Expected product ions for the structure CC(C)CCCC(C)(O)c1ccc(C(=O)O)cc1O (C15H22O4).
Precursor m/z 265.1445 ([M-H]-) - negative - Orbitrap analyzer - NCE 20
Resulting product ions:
265.143 | 100
137.025 | 23
93.035 | 12
179.035 | 5
